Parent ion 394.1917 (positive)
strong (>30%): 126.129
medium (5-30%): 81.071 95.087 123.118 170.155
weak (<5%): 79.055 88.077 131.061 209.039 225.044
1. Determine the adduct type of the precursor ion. [M+H]+
2. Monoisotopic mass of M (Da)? 393.1835
3. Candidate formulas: C18H27N5O3S (+2.4 ppm), C17H26F3N3O4 (-7.9 ppm), C15H29ClFN7S (-8.5 ppm), C14H29ClN7O2P (+9.0 ppm); 79 CHNOPSFCl formulas within 10 ppm
4. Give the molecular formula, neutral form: C18H27N5O3S
5. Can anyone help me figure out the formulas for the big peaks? 170.155 C10H20NO+, 126.129 C8H16N+, 123.118 C9H15+, 95.087 C7H11+, 88.077 C4H10NO+, 81.071 C6H9+
6. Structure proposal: c1cc(-n2nnnc2CNC(CCO)C2CCCCC2)ccc1S(C)(=O)=O
7. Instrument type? Bruker timsTOF Pro 2
8. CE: 40 eV
9. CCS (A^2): 203.6
